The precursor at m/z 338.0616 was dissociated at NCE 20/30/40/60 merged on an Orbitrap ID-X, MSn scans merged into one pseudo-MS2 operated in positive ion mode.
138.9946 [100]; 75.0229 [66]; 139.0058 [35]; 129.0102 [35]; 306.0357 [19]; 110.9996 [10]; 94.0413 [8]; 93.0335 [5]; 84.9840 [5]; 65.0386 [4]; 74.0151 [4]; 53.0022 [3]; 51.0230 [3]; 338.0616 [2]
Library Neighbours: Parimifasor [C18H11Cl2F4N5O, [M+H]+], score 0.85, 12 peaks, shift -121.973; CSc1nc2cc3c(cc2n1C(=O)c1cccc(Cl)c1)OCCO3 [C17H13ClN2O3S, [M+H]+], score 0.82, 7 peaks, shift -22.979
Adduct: [M+H]+
Formula: C16H16ClNO3S
Smiles: CCc1c(C)sc(NC(=O)c2ccc(Cl)cc2)c1C(=O)OC
